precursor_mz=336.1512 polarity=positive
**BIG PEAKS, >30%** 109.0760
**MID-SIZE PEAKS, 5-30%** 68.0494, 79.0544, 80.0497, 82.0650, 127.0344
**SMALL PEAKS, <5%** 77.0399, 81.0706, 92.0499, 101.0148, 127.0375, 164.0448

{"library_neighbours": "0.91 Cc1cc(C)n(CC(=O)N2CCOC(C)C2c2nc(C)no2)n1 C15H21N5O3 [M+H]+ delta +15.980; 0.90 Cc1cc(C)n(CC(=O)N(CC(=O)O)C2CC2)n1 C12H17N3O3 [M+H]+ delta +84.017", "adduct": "[M+H]+", "candidate_formulas": "C9H23F2N5O4S (+0.1 ppm), C17H19F2N3O2 (-1.8 ppm), C20H21N3S (-5.1 ppm); 44 CHNOPSFCl formulas within 10 ppm", "formula": "C17H19F2N3O2", "smiles": "Cc1cc(C)n(CC(=O)N2CC(O)CC2c2ccc(F)c(F)c2)n1", "instrument": "Bruker timsTOF Pro 2", "collision_energy": "60 eV", "ccs": "174.6"}
